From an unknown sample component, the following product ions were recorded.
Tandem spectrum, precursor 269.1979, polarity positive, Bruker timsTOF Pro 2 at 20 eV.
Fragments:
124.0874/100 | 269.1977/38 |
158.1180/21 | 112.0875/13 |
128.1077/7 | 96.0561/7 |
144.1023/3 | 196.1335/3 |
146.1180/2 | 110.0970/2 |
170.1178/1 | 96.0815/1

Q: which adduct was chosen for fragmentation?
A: [M+H]+
Q: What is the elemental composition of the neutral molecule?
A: C13H24N4O2
Q: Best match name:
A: {1-[(1-ethyl-4-methyl-1H-1,2,3-triazol-5-yl)methyl]-2-(hydroxymethyl)piperidin-2-yl}methanol
Q: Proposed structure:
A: CCn1nnc(C)c1CN1CCCCC1(CO)CO
